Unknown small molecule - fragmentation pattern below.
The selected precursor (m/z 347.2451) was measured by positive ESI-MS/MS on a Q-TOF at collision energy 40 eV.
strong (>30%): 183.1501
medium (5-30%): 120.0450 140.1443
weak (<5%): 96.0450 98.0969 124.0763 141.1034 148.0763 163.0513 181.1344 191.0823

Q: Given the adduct [M+H]+, what is the neutral mass? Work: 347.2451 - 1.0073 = 346.2378 Da.
Candidate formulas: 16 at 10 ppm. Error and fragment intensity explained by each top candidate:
C12H30N10S +0.8 ppm, 95%
C19H30N4O2 +2.7 ppm, 100%
C14H31ClN8 +5.2 ppm, 99%
C14H28F2N8 -7.7 ppm, 95%
Both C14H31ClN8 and C19H30N4O2 rationalize the MS/MS pattern to the same extent, and the correct formula is C19H30N4O2 (+2.7 ppm, RDBE 7).
Annotated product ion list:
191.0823 C10H11N2O2+, loss of C9H20N2
183.1501 C10H19N2O+, loss of C9H12N2O
141.1034 C7H13N2O+, loss of C12H18N2O
140.1443 C9H18N+, loss of C10H13N3O2
120.0450 C7H6NO+, loss of C12H25N3O
Substructure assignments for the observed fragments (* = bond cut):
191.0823 *C(=O)N1CCC(Oc2cccnc2)C1
183.1501 *C(=O)NCC1CCN(CCC)CC1
141.1034 *C(=O)NCC1CCN(*)CC1
140.1443 *CC1CCN(CCC)CC1
The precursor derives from N-[(1-propylpiperidin-4-yl)methyl]-3-(pyridin-3-yloxy)pyrrolidine-1-carboxamide (C19H30N4O2), SMILES CCCN1CCC(CNC(=O)N2CCC(Oc3cccnc3)C2)CC1.
Heads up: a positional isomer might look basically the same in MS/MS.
